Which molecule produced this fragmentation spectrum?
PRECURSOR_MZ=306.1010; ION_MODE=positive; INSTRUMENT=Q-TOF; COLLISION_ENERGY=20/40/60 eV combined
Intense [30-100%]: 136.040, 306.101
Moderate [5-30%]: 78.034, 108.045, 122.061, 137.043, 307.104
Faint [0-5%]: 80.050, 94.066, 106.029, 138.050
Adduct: [M+H]+
Formula: C15H16ClN3O2
Smiles: CN(C)c1ccc(Cl)cc1NC(=O)c1cccn(C)c1=O
